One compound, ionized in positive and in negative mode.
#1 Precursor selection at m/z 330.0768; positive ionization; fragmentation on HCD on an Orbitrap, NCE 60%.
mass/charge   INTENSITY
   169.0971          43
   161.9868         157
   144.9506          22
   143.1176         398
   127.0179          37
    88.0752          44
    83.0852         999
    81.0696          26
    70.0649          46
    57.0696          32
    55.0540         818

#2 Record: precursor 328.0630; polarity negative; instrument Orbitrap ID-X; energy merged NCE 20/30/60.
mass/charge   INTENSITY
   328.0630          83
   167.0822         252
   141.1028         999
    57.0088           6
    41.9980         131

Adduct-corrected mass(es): 329.0695 from 330.0768 as [M+H]+; 329.0703 from 328.0630 as [M-H]-.
Formula	C14H17Cl2N3O2
Fragments	from the [M-H]- precursor, 167.0822 C8H11N2O2-; 141.1028 C7H13N2O-; 41.9980 CNO-
Smiles	C(=O)(NNC(=O)Nc1ccc(Cl)c(Cl)c1)C1CCCCC1
Name	2-(cyclohexylcarbonyl)-N-(3,4-dichlorophenyl)hydrazinecarboxamide
